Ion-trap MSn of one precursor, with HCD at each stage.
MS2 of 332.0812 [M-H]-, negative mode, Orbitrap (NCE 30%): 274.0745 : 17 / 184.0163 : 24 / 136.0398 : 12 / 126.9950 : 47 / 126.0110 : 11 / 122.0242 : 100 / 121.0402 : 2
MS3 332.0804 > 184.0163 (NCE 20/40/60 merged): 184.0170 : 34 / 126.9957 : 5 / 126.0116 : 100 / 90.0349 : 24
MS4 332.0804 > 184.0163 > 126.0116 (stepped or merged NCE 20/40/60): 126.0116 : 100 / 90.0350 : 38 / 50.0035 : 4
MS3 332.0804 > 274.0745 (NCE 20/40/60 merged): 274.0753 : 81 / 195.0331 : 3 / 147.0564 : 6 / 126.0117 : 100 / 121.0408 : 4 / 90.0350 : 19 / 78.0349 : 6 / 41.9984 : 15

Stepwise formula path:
C16H15ClN3O3- -(C8H8N2O)-> C8H7ClNO2- -(C2H2O2)-> C6H5ClN-
- Top-ranked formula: C16H16ClN3O3
- SMILES: O=C(COc1ccccc1Cl)NCCNC(=O)c1cccnc1
